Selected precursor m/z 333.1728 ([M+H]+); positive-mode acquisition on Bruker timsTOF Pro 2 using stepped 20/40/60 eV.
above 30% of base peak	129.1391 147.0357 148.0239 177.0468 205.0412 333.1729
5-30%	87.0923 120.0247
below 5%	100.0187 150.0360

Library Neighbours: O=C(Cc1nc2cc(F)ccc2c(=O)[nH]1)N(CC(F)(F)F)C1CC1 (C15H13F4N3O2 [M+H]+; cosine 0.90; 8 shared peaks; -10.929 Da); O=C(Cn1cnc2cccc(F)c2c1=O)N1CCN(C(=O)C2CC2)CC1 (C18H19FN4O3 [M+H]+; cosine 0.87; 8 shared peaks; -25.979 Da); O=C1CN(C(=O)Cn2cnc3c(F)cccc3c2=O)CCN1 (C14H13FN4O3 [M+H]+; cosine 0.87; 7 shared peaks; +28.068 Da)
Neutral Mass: 332.1649
Formula: C17H21FN4O2
Fragments: 205.0412 C10H6FN2O2+, 177.0468 C9H6FN2O+, 147.0357 C8H4FN2+
Smiles: CC(C)N1CCN(C(=O)Cn2cnc3ccc(F)cc3c2=O)CC1
